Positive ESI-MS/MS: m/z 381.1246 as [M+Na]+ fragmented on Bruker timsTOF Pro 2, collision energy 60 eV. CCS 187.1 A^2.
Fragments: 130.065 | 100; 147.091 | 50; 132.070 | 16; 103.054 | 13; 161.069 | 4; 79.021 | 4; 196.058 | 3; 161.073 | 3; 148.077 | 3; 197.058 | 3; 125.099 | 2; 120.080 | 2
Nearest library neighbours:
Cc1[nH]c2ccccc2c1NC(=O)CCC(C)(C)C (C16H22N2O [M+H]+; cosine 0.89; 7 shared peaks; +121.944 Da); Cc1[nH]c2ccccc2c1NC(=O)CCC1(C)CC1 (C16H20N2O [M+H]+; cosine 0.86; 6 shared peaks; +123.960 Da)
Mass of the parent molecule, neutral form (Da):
358.1351
Possible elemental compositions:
C13H21F3N2O6 (+0.6 ppm), C19H22N2O3S (+0.7 ppm), C9H20F2N8O3S (+1.9 ppm), C24H19FO2 (-4.3 ppm), C20H23O4P (+5.5 ppm); 90 CHNOPSFCl formulas within 10 ppm
Suggest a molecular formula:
C19H22N2O3S
Label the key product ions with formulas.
148.077 C9H10NO+; 147.091 C9H11N2+; 130.065 C9H8N+; 103.054 C8H7+
Compound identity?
N-[1-(4-ethylbenzenesulfonyl)-1,2,3,4-tetrahydroquinolin-8-yl]acetamide
Candidate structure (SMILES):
CCc1ccc(S(=O)(=O)N2CCCc3cccc(NC(C)=O)c32)cc1
